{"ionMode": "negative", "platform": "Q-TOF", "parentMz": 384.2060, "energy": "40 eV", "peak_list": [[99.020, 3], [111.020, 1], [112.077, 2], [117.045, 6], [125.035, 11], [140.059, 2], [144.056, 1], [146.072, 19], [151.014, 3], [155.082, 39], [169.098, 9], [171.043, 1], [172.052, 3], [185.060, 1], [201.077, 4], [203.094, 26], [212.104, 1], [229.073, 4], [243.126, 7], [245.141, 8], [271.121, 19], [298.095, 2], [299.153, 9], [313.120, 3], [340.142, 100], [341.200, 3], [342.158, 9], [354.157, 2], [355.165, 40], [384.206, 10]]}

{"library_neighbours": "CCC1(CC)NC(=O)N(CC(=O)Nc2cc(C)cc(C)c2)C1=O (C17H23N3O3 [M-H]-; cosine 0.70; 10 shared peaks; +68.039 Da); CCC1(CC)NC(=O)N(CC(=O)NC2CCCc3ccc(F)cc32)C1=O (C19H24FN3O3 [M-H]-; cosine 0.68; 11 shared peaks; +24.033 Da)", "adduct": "[M-H]-", "formula": "C20H27N5O3", "fragments": "355.165 C18H21N5O3-, 340.142 C17H18N5O3-, 203.094 C10H11N4O-, 155.082 C7H11N2O2-, 146.072 C8H8N3-", "groups": "amide, imide, urea, benzene ring, imidazole", "smiles": "C(C(=O)NCc1nc2ccccc2n1C(C)C)N1C(=O)NC(CC)(CC)C1=O"}
